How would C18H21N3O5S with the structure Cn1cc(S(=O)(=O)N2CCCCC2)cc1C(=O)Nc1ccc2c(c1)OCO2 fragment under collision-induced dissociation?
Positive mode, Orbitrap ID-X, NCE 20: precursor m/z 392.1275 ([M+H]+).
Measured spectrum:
84.0806 (26, C5H10N+), 144.0113 (13, C5H6NO2S+), 165.1386 (3), 189.0658 (4), 217.0608 (2), 227.0816 (3, C13H11N2O2+), 229.1004 (46, C10H17N2O2S+), 243.0762 (47, C13H11N2O3+), 244.0838 (3, C13H12N2O3+), 255.0796 (5, C11H15N2O3S+), 307.0382 (17, C13H11N2O5S+), 392.1266 (100, C18H22N3O5S+)
